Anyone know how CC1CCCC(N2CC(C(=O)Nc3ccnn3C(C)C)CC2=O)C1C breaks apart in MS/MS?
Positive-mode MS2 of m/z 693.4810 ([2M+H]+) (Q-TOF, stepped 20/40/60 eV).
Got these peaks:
(111.1166,56) <C8H15+>; (140.1420,68) <C9H18N+>; (166.0630,111) <C7H8N3O2+>; (208.1061,75) <C10H14N3O2+>; (347.2439,1000) <C19H31N4O2+>.
Collision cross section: 274.3
